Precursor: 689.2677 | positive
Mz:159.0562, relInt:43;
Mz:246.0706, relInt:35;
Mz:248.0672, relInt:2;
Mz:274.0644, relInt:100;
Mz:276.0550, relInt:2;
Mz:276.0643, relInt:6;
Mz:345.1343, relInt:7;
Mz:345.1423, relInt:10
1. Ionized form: [2M+H]+
2. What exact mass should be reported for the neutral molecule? 344.1307
3. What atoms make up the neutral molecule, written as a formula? C17H20N4O2S
4. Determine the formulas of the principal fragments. 274.0644 C13H12N3O2S+; 246.0706 C12H12N3OS+; 159.0562 C9H7N2O+
5. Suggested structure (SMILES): Cc1ccn2cc(C(=O)N3CSCC3C(=O)N3CCCC3)nc2c1
6. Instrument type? Bruker timsTOF Pro 2
7. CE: 20/40/60 eV combined
8. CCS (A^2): 251.3
